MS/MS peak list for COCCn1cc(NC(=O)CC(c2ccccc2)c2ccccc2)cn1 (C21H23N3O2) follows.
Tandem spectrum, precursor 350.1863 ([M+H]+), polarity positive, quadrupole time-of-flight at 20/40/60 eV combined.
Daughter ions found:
dominant (> 30 %): 167.0865 [C13H11+] / 350.1872 [C21H24N3O2+]. intermediate (5–30 %): 152.0627 / 165.0706 [C13H9+]. minor (≤ 5 %): 105.0701 [C8H9+] / 140.0824 [C6H10N3O+] / 142.0979 [C6H12N3O+] / 230.1300 [C13H16N3O+] / 272.1401 [C15H18N3O2+].
